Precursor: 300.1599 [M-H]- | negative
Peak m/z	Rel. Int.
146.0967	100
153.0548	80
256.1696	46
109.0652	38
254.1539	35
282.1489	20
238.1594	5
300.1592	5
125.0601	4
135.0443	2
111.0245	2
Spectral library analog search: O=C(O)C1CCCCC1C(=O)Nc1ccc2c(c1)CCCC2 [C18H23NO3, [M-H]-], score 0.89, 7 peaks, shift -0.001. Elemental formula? C18H23NO3. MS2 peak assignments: 282.1489 C18H20NO2-, 256.1696 C17H22NO-, 254.1539 C17H20NO-, 238.1594 C17H20N-, 153.0548 C8H9O3-, 146.0967 C10H12N-, 125.0601 C7H9O2-, 109.0652 C7H9O-. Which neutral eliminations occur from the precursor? H2O (water) to 282.1489, CO2 (carbon dioxide) to 256.1696, CH2O2 (formic acid (or H2O + CO)) to 254.1539. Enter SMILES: O=C(O)C1CCCCC1C(=O)Nc1cccc2c1CCCC2. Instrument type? Orbitrap ID-X. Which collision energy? NCE 45%.
